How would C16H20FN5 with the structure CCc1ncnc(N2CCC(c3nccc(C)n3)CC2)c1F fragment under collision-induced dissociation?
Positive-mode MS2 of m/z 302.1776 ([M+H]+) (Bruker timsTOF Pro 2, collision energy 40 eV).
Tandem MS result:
127.067 26
132.069 132
133.076 171
135.092 29
142.078 37
145.076 77
146.084 213
149.108 26
154.078 72
159.092 39
161.108 999
302.178 235
Collision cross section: 175.1
